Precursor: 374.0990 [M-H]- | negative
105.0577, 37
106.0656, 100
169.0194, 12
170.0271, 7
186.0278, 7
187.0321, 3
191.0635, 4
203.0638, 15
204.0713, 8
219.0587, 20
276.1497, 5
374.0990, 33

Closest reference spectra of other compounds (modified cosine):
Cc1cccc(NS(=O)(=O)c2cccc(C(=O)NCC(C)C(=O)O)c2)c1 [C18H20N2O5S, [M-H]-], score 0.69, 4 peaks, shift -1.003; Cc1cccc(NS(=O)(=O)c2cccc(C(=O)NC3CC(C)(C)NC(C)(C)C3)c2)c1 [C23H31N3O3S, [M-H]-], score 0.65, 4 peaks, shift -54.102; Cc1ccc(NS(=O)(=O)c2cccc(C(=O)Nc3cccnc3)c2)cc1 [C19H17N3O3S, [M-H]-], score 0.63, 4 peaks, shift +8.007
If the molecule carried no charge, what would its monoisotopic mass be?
375.1075
Which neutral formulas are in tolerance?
C9H18F5N3O7 (-0.6 ppm), C13H21F3NO6P (+1.1 ppm), C14H17F3N5O2P (-2.5 ppm), C18H21N3O2S2 (-3.3 ppm), C10H14F5N7O3 (-4.1 ppm); 58 CHNOPSFCl formulas within 5 ppm
Write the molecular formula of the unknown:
C18H21N3O2S2
Precursor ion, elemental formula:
C18H20N3O2S2-
Q: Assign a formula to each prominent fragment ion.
203.0638 C11H11N2S-; 106.0656 C7H8N-; 105.0577 C7H7N-
Structural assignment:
Cc1cccc(NS(=O)(=O)c2c(C)sc(C)c2-c2n[nH]c(C)c2C)c1
Name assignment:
4-(3,4-DIMETHYL-1H-PYRAZOL-5-YL)-2,5-DIMETHYL-N-(3-METHYLPHENYL)THIOPHENE-3-SULFONAMIDE
Instrument:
Orbitrap ID-X
Collision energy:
NCE 45%
